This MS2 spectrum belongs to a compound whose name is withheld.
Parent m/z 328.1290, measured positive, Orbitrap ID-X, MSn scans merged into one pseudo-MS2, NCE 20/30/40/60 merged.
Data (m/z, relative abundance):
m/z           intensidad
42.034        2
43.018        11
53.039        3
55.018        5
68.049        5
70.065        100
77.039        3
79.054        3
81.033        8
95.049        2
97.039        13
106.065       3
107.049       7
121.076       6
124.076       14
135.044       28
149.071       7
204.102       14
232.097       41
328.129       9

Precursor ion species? [M+H]+. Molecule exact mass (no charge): 327.1219. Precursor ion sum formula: C17H18N3O4+. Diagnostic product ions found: 70.065 = pyrrolinium (proline/pyrrolidine immonium). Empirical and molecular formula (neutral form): C17H17N3O4. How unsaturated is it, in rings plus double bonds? 11. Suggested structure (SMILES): O=C(C1COc2ccccc2O1)N1CCC(Oc2cccnn2)C1.
